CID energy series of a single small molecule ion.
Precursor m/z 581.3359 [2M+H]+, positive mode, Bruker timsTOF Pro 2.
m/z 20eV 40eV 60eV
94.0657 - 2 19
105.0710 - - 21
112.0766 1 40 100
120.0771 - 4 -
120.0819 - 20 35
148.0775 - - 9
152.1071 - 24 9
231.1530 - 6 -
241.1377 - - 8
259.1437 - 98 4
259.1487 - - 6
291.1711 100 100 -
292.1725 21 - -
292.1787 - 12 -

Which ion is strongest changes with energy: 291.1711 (C16H23N2O3+) at the low end, 112.0766 (C6H10NO+) at the high end.
FRAGMENTS	291.1711 C16H23N2O3+; 259.1437 C15H19N2O2+; 152.1071 C9H14NO+; 120.0819 C8H10N+; 112.0766 C6H10NO+; 105.0710 C8H9+; 94.0657 C6H8N+
FORMULA	C16H22N2O3
SMILES	COCc1ccccc1CNC(=O)C1CC2OCCC2N1
